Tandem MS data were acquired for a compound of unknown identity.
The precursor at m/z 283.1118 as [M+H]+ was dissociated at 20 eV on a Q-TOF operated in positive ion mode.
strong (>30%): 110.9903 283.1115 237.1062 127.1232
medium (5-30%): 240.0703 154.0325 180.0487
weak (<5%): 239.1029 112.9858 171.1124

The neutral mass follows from [M+H]+ as 283.1118 - 1.0073 = 282.1045 Da.
Considering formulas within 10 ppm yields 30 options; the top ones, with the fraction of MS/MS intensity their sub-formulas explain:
C10H19FN2O4S -1.5 ppm, 50%
C13H18N2O3S +2.5 ppm, 97%
C7H19N6O2PS +6.2 ppm, 92%
Final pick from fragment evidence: C13H18N2O3S, at +2.5 ppm, RDBE 6.
Explained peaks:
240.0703 C11H14NO3S+, loss of C2H5N
237.1062 C12H17N2OS+, loss of formic acid (or H2O + CO) (CH2O2)
154.0325 C7H8NOS+, loss of C6H11NO2
127.1232 C7H15N2+, loss of C6H4O3S
110.9903 C5H3OS+, loss of C8H16N2O2
Interpreted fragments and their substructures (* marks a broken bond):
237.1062 *C(CC)N1CCN(C(=O)c2cccs2)CC1
127.1232 *C(CC)N1CCN(*)CC1
110.9903 *C(=O)c1cccs1
Confirmed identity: 2-[4-(thiophene-2-carbonyl)piperazin-1-yl]butanoic acid, C13H18N2O3S, CCC(C(=O)O)N1CCN(C(=O)c2cccs2)CC1
A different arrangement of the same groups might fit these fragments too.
